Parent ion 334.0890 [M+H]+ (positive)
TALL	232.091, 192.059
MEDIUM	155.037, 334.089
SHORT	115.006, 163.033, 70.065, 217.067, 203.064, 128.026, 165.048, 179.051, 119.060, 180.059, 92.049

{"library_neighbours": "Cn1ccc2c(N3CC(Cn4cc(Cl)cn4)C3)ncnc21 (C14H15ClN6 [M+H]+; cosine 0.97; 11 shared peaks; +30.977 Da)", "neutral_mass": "333.0815", "candidate_formulas": "C15H16ClN5S (+0.7 ppm), C12H11N7O5 (-1.3 ppm), C12H23Cl2FNO2P (-3.1 ppm); 35 CHNOPSFCl formulas within 5 ppm", "formula": "C15H16ClN5S", "precursor_ion": "C15H17ClN5S+", "groups": "thiophene; pyrazole; pyrimidine; aryl chloride", "smiles": "Cc1sc2ncnc(N3CC(Cn4cc(Cl)cn4)C3)c2c1C", "instrument": "Orbitrap ID-X", "collision_energy": "NCE 45"}
